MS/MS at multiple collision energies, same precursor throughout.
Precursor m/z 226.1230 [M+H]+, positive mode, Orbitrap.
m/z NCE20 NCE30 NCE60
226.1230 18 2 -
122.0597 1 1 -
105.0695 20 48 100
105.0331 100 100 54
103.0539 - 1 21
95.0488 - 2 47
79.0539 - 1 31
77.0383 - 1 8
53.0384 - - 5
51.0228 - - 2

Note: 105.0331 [C7H5O+] is the top peak at low CE, replaced by 105.0695 [C8H9+] once the energy is high.
{"fragments": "105.0695 C8H9+; 105.0331 C7H5O+; 103.0539 C8H7+; 79.0539 C6H7+", "formula": "C15H15NO", "class": "Benzenoids > Benzene and substituted derivatives", "smiles": "O=C(NCCc1ccccc1)c1ccccc1", "name": "N-phenethylbenzamide"}
